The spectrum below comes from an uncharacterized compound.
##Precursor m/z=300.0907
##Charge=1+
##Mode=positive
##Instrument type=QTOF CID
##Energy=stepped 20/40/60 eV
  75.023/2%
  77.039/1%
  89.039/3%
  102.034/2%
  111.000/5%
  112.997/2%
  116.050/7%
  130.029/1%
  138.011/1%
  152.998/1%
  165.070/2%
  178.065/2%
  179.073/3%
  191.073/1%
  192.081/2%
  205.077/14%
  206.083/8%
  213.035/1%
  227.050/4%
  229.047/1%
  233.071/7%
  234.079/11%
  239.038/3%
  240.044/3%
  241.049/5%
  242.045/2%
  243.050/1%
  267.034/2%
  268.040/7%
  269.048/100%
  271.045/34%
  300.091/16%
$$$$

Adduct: [M+H]+
Neutral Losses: CH5N (methylamine) to 269.048
Formula: C16H14ClN3O
Smiles: CNC(=O)c1cc(Cl)ccc1NCc1ccccc1C#N
